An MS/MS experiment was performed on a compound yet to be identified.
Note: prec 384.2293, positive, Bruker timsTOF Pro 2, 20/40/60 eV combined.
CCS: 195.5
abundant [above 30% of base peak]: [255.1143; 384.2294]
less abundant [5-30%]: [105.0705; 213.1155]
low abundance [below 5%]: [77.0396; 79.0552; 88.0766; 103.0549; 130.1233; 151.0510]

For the [M+H]+ case the neutral comes to 384.2293 - 1.0073 = 383.2220 Da.
My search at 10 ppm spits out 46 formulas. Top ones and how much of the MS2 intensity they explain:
C15H29N9OS +1.2 ppm, 96%
C22H29N3O3 +3.0 ppm, 100%
C17H30ClN7O +5.2 ppm, 96%
C15H34FN5OS2 +8.2 ppm, 85%
Best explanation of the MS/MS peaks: C22H29N3O3 (+3.0 ppm, RDBE 10).
The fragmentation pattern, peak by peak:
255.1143 C15H15N2O2+, loss of C7H15NO
213.1155 C14H15NO+, loss of C8H15N2O2
151.0510 C7H7N2O2+, loss of C15H23NO
130.1233 C7H16NO+, loss of C15H14N2O2
105.0705 C8H9+, loss of C14H21N3O3
79.0552 C6H7+, loss of C16H23N3O3
77.0396 C6H5+, loss of C16H25N3O3; phenyl
Likely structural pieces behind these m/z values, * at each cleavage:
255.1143 *C(=O)NCc1ccnc(Oc2cccc(C)c2C)c1
213.1155 *Cc1ccnc(Oc2cccc(C)c2C)c1
151.0510 *Oc1cc(CNC(*)=O)ccn1
130.1233 *N1CCC(C)OC(C)C1
The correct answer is rac-(2R,7S)-N-{[2-(2,3-dimethylphenoxy)pyridin-4-yl]methyl}-2,7-dimethyl-1,4-oxazepane-4-carboxamide, C22H29N3O3, SMILES c1ccc(Oc2cc(CNC(=O)N3CCC(C)OC(C)C3)ccn2)c(C)c1C.
